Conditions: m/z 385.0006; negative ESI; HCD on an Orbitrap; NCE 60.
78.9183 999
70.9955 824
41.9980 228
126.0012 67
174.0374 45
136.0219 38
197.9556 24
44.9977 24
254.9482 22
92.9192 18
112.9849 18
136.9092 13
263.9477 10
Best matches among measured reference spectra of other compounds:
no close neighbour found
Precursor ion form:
[M-H]-
What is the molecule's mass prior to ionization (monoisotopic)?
386.0088
From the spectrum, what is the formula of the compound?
C18H15BrN2OS
Exercise: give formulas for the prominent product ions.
174.0374 C10H8NS-, 78.9183 Br-, 41.9980 CNO-
Candidate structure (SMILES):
c1cc(Br)cc(C(=O)NCc2sc(-c3ccccc3)nc2C)c1
